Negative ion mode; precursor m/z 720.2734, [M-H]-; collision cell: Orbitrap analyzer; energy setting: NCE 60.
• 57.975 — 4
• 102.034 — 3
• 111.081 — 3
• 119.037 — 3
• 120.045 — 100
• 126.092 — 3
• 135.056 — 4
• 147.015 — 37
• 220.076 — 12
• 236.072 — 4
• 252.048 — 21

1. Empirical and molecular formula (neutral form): C41H43N3O7S
2. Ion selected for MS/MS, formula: C41H42N3O7S-
3. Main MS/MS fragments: 252.048 C15H10NOS-, 236.072 C15H10NO2-, 147.015 C8H5NS-, 120.045 C7H6NO-, 102.034 C7H4N-
4. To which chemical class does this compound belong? Oxazoles
5. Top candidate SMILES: O=C(CCCCCCC(=O)Nc1ccc(C2OC(CSc3nc(-c4ccccc4)c(-c4ccccc4)o3)CC(c3ccc(CO)cc3)O2)cc1)NO
6. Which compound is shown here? Tubacin
